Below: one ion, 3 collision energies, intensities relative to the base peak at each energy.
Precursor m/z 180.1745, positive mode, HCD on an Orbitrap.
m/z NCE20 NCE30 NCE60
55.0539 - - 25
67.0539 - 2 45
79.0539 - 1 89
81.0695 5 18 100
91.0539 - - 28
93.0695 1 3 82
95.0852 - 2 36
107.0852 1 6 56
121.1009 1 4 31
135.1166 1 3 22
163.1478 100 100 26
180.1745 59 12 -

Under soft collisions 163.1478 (C12H19+) leads; under hard collisions 81.0695 (C6H9+) leads.
- Ion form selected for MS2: [M+H]+
- Which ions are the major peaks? 163.1478 C12H19+, 135.1166 C10H15+, 121.1009 C9H13+, 107.0852 C8H11+, 95.0852 C7H11+, 93.0695 C7H9+, 81.0695 C6H9+, 79.0539 C6H7+
- MolecularFormula: C12H21N
- Superclass/class: Organonitrogen compounds / Amines
- 2D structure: CC(N)C12CC3CC(CC(C3)C1)C2
- Compound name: rimantadine
